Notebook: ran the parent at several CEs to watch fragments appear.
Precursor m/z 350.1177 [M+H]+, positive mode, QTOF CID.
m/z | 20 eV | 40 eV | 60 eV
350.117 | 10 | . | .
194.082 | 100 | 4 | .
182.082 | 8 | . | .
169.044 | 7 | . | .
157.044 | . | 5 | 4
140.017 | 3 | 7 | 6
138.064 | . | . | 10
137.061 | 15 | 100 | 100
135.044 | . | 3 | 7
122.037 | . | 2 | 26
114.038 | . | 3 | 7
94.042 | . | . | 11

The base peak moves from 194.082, C10H12NO3+, at the lowest energy to 137.061, C8H9O2+, at the highest.
- Fragmentation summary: 194.082 C10H12NO3+; 137.061 C8H9O2+
- Neutral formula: C16H19N3O4S
- Exam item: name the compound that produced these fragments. N-{[4-(carbamoylmethoxy)-3-methoxyphenyl]methyl}-2,4-dimethyl-1,3-thiazole-5-carboxamide
- Suggested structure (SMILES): COc1cc(CNC(=O)c2sc(C)nc2C)ccc1OCC(N)=O
